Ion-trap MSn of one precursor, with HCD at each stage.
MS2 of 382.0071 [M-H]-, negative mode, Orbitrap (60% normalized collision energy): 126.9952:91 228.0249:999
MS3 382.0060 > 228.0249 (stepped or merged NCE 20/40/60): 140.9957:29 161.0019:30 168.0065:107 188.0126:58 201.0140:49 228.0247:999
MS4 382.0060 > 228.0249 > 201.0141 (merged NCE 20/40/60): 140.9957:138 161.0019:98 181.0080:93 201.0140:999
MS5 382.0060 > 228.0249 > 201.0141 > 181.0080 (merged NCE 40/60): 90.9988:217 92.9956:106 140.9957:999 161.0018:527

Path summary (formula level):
C15H7ClF6NO2- -(C7H3ClO2)-> C8H4F6N- -(CHN)-> C7H3F6- -(FH)-> C7H2F5-
formula: C15H8ClF6NO2
class: Anilides
smiles: Oc1ccc(Cl)cc1C(=O)Nc1cc(C(F)(F)F)cc(C(F)(F)F)c1
